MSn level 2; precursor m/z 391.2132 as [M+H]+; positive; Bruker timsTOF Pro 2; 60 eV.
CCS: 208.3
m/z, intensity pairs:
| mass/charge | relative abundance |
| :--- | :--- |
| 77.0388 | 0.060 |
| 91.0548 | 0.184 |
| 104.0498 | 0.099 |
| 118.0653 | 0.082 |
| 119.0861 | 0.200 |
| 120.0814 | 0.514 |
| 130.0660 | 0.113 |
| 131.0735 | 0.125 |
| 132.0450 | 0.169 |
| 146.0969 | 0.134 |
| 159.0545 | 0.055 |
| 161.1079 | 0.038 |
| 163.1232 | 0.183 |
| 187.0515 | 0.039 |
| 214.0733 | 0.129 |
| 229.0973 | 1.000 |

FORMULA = C23H26N4O2
SMILES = C1CN(c2ccccc2)CCN1C(=O)c1nn(-c2cccc(C(C)C)c2)cc1O
